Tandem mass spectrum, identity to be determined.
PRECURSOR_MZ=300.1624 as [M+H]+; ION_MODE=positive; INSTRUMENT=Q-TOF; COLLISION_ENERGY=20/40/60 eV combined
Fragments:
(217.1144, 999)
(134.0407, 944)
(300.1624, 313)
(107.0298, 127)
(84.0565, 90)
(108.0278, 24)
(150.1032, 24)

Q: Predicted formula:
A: C16H18FN5
Q: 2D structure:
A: Cc1nc(C2CCCCN2Cc2ccc(C#N)cc2F)n[nH]1
